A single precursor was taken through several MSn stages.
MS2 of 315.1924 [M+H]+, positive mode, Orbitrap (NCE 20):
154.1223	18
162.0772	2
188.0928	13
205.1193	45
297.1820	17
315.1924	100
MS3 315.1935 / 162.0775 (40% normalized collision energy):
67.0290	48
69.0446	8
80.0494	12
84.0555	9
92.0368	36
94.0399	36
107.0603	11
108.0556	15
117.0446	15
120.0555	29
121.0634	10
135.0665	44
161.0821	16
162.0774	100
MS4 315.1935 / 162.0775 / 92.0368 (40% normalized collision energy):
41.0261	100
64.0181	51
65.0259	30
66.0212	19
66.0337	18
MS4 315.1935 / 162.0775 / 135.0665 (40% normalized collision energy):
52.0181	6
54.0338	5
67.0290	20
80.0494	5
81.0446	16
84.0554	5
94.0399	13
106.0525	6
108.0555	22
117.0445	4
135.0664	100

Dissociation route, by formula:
C16H23N6O+, minus C9H15NO gives C7H8N5+, minus C2H4N3 gives C5H4N2+
C16H23N6O+, minus C9H15NO gives C7H8N5+, minus CHN gives C6H7N4+
formula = C16H22N6O
smiles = O=C(NCCNc1ccc(-n2cccn2)nn1)C1CCCCC1
